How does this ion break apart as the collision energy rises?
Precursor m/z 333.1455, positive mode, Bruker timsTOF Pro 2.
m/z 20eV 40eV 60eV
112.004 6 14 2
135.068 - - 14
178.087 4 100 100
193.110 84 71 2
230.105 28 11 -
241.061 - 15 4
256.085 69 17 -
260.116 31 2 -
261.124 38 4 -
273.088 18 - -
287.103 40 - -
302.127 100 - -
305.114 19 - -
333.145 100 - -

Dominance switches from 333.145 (C17H21N2O5+) to 178.087 (C10H12NO2+) across the collision energy range.
1. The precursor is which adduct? [M+H]+
2. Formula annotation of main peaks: 305.114 C15H17N2O5+; 302.127 C16H18N2O4+; 287.103 C15H15N2O4+; 273.088 C14H13N2O4+; 261.124 C14H17N2O3+; 260.116 C14H16N2O3+; 256.085 C14H12N2O3+; 241.061 C13H9N2O3+
3. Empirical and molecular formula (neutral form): C17H20N2O5
4. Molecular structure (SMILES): CCOc1nc(C(=O)N2CCCc3cc(OC)cc(OC)c32)co1
